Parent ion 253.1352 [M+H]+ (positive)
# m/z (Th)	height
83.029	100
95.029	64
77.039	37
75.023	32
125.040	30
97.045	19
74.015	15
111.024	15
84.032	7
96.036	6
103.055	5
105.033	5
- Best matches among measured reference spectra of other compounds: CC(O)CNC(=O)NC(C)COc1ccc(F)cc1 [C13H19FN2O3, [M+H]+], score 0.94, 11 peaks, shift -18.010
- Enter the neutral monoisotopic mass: 252.1274
- Identify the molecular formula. C13H17FN2O2
- Precursor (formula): C13H18FN2O2+
- Neutral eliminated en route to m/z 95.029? C7H14N2O2
- Proposed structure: C=CCNC(=O)NC(C)COc1ccccc1F
- Molecule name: 1-[1-(2-fluorophenoxy)propan-2-yl]-3-(prop-2-en-1-yl)urea
- Instrument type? Bruker timsTOF Pro 2
- CE: 60 eV
- CCS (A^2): 155.2
